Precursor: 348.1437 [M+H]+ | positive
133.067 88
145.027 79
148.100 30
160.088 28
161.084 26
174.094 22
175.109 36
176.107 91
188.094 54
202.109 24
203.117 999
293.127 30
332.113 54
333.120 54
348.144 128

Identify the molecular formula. C17H16F3N5
Which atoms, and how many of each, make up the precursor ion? C17H17F3N5+
Fragment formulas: 333.120 C16H14F3N5+, 332.113 C16H13F3N5+, 203.117 C10H13N5+, 188.094 C9H10N5+, 145.027 C7H4F3+
Count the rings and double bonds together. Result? 11
Propose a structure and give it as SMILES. CN(C)c1ncn(-c2cccc(NCc3cc(F)c(F)c(F)c3)c2)n1
MS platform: Bruker timsTOF Pro 2
Energy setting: 40 eV
Collision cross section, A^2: 181.4
